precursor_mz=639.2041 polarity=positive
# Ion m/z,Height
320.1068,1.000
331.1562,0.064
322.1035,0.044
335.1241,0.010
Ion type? [2M+H]+. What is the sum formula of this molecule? C15H17N3O3S. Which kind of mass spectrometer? Bruker timsTOF Pro 2. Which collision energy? 20 eV. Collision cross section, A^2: 249.0.
